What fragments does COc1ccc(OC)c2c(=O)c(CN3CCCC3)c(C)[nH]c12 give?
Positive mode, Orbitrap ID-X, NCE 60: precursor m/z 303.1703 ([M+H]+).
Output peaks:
+++ > 30 %: 189.0783 [C11H11NO2+],200.0704 [C12H10NO2+],216.0654 [C12H10NO3+],217.0732 [C12H11NO3+]. ++ 5–30 %: 134.0599,161.0834 [C10H11NO+],188.0705 [C11H10NO2+],202.0498 [C11H8NO3+],232.0967 [C13H14NO3+]. + ≤ 5 %: 72.0806 [C4H10N+],215.0577 [C12H9NO3+].
